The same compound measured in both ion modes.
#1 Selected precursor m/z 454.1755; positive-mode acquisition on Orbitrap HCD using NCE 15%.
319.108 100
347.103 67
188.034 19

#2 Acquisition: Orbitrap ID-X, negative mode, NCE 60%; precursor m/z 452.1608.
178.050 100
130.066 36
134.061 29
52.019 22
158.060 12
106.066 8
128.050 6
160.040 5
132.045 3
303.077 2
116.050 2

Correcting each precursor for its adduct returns 453.1682 from 454.1755 as [M+H]+, 453.1681 from 452.1608 as [M-H]-.
Q: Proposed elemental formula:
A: C27H23N3O4
Q: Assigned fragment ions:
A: from the [M+H]+ precursor, 347.103 C20H15N2O4+; 319.108 C19H15N2O3+; 188.034 C10H6NO3+
Q: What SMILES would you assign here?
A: N1(C(=O)c2ccc3c(c2)C(=O)N(C)C3=O)c2ccccc2CCC1C(=O)Nc1ccccc1C
